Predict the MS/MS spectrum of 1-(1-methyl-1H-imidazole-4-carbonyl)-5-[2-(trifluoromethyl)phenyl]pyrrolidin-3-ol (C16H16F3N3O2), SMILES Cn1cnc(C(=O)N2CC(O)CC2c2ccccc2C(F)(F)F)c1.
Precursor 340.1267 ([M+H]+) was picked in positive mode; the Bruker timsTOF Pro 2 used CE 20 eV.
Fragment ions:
strong [above 30% of base peak]: 109.0404 168.0773 [C7H10N3O2+] 322.1177 [C16H15F3N3O+] 340.1280 [C16H17F3N3O2+] | medium [5-30%]: 262.0984 282.1047 305.0919 [C16H12F3N2O+] 320.1211 [C16H16F2N3O2+] | weak [below 5%]: 214.0851
CCS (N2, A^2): 168.8
